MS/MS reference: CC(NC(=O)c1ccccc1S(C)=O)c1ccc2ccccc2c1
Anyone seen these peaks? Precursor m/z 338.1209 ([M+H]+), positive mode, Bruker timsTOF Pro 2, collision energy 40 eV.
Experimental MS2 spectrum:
mzs <- c(115.0545, 127.0545, 129.0702, 151.9932, 153.0706, 154.0774, 155.0860, 167.0164)
intensities <- c(2, 2, 4, 35, 10, 6, 100, 97)
annotation <- c(NA, "C10H7+", "C10H9+", "C7H4O2S+", "C12H9+", "C12H10+", "C12H11+", "C8H7O2S+")
